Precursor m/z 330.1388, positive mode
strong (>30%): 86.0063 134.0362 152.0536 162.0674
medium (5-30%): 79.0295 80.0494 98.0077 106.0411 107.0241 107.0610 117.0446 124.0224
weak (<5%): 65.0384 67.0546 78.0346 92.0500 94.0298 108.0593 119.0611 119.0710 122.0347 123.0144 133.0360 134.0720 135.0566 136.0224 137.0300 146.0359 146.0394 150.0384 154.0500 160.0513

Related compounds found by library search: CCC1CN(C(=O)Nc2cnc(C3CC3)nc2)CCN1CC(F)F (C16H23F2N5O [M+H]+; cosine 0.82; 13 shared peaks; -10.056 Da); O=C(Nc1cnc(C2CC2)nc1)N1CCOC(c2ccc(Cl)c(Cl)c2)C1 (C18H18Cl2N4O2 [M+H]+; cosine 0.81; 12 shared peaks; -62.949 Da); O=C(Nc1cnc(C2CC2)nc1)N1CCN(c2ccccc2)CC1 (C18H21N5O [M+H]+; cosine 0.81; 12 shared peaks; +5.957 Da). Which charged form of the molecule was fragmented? [M+H]+. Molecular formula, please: C16H19N5OS. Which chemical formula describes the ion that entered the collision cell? C16H20N5OS+. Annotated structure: O=C(Nc1cnc(C2CC2)nc1)NC1(c2nccs2)CCCC1. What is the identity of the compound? 1-(2-cyclopropylpyrimidin-5-yl)-3-[1-(1,3-thiazol-2-yl)cyclopentyl]urea. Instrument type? Bruker timsTOF Pro 2. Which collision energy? 60 eV. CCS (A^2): 179.9.
